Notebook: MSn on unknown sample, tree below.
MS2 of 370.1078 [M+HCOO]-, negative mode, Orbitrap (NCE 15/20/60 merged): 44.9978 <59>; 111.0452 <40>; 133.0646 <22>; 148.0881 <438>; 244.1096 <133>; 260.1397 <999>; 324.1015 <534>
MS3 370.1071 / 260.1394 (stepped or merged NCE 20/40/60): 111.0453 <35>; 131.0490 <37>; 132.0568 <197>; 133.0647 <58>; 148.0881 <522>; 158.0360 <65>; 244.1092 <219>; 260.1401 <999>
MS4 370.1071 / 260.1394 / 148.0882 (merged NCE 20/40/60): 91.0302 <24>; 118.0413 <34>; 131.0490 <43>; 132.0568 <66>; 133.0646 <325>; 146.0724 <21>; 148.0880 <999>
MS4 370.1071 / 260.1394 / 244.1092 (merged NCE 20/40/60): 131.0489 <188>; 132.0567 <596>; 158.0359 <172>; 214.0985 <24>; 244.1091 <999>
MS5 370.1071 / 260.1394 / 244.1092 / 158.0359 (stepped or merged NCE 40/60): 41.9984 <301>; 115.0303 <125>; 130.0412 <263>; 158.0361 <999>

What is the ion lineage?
C15H20N3O6S-, minus CH2O4S gives C14H18N3O2-, minus C6H8O2 gives C8H10N3-
C15H20N3O6S-, minus CH2O4S gives C14H18N3O2-, minus CH4 gives C13H14N3O2-
FORMULA	C14H19N3O4S
SMILES	CN1c2ccc(NC(=O)C3CCOCC3)cc2N(C)S1(=O)=O
